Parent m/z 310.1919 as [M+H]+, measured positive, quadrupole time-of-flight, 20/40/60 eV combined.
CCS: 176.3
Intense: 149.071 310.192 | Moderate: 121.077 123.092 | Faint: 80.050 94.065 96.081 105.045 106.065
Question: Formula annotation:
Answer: C19H23N3O
Question: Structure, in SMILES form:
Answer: Cc1ccc(NC(=O)NCC2(C)Cc3ccccc3C2)c(C)n1
